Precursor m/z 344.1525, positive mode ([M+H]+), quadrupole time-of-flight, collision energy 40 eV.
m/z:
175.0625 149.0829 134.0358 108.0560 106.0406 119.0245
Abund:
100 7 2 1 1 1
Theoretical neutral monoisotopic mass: 343.1445
Write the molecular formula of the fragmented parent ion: C17H19FN5O2+
Which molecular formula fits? C17H18FN5O2
What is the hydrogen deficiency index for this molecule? 11
Substructure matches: methoxy, urea, benzene ring, pyridine, aryl fluoride
Write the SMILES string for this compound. COc1ccc(C(C)NC(=O)Nc2ccc3nc(C)nn3c2)cc1F
